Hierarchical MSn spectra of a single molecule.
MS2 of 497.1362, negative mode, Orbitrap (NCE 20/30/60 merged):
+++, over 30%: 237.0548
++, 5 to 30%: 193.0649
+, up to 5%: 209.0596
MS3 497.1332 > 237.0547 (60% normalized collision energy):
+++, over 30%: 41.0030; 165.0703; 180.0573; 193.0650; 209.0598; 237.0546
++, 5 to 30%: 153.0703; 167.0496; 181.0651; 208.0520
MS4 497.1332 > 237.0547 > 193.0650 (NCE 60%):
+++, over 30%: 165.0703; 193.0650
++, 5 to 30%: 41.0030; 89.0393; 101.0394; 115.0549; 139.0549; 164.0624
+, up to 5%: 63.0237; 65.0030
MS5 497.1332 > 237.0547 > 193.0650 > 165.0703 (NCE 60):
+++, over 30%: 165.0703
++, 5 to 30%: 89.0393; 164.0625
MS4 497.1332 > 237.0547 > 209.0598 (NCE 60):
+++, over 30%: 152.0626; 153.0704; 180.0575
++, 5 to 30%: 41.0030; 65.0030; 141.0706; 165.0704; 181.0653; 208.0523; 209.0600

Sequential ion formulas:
C28H21N2O7- -(C13H12N2O4)-> C15H9O3- -(CO2)-> C14H9O- -(CO)-> C13H9-
C28H21N2O7- -(C13H12N2O4)-> C15H9O3- -(CO)-> C14H9O2-
adduct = [M-H]-
formula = C28H22N2O7
class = Neoflavones
smiles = O=C(COc1ccc2c(-c3ccccc3)cc(=O)oc2c1)NC(Cc1c[nH]c2ccc(O)cc12)C(=O)O
name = EiM07-29406
